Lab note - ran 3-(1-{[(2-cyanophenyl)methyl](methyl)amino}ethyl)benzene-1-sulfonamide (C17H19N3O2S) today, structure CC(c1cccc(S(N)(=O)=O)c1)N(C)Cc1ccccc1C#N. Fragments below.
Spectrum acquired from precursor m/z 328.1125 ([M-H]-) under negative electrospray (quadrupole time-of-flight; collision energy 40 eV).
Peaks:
major	182.028 [C8H8NO2S-], 197.040, 183.036 [C8H9NO2S-]
moderate	184.043 [C8H10NO2S-], 79.982 [H2NO2S-], 168.025, 133.077 [C8H9N2-], 118.068 [C8H8N-]
minor	120.082 [C8H10N-], 116.050 [C8H6N-]
Collision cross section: 178.2
